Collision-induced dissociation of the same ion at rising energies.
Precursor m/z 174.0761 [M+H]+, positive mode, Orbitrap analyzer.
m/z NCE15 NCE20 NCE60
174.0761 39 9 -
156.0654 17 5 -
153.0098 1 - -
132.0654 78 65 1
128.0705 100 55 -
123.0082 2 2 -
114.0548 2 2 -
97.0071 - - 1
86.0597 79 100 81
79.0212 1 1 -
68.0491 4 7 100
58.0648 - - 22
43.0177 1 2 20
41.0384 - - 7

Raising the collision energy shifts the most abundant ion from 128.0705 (C6H10NO2+) to 68.0491 (C4H6N+).
1. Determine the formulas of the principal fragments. 156.0654 C7H10NO3+; 132.0654 C5H10NO3+; 128.0705 C6H10NO2+; 86.0597 C4H8NO+; 68.0491 C4H6N+; 58.0648 C3H8N+; 43.0177 C2H3O+
2. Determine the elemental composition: C7H11NO4
3. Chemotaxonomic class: Organic acids and derivatives > Carboxylic acids and derivatives > Amino acids, peptides, and analogues
4. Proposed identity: Oxaceprol
5. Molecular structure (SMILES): CC(=O)N1CC(O)CC1C(=O)O
